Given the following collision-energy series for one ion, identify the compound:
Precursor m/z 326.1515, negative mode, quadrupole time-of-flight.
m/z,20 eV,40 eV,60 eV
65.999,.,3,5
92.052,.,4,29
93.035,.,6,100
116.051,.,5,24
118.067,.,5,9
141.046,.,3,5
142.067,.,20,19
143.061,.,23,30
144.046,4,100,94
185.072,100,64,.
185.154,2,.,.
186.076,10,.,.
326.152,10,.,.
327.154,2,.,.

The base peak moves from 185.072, C11H9N2O-, at the lowest energy to 93.035, C6H5O-, at the highest.
What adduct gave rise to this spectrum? [M-H]-
Which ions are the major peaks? 185.072 C11H9N2O-; 142.067 C10H8N-; 93.035 C6H5O-; 92.052 C6H6N-
Which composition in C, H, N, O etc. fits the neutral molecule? C18H21N3O3
Which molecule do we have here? 1-(2-phenoxypyridin-4-yl)-3-[(1r,4r)-4-hydroxycyclohexyl]urea
Deduced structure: O=C(Nc1ccnc(Oc2ccccc2)c1)NC1CCC(O)CC1
